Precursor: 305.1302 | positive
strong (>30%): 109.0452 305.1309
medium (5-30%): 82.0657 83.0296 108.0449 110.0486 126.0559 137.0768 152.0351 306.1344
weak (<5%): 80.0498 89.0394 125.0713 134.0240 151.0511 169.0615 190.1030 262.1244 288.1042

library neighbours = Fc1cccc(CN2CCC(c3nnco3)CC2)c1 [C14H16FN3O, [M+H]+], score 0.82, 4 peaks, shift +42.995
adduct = [M+H]+
formula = C16H17FN2O3
precursor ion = C16H18FN2O3+
fragments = 137.0768 C9H10F+, 109.0452 C7H6F+, 82.0657 C5H8N+
smiles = c1c(C(N)=O)cn(C)c1C(=O)OCCCc1ccc(F)cc1
instrument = Bruker timsTOF Pro 2
collision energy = stepped 20/40/60 eV
ccs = 165.1
